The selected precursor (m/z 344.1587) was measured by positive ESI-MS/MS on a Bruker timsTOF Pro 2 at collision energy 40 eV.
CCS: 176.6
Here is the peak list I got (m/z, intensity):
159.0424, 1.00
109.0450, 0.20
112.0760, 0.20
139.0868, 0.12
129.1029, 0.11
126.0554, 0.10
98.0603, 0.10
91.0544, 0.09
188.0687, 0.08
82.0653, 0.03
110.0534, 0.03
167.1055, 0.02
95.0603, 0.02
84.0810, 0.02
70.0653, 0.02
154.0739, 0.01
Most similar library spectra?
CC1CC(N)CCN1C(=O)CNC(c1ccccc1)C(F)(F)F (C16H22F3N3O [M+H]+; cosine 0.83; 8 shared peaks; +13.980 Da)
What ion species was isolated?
[M+H]+
So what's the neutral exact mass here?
343.1508
Formula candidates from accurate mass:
C16H20F3N3O2 (+1.9 ppm), C15H31Cl2NOS (+3.2 ppm), C21H20F3N (-9.8 ppm); 52 CHNOPSFCl formulas within 10 ppm
Which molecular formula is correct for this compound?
C16H20F3N3O2
Q: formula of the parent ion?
C16H21F3N3O2+
Precursor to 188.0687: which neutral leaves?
C7H12N2O2
Structure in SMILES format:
CN1CC(NC(=O)CNC(c2ccccc2)C(F)(F)F)CCC1=O
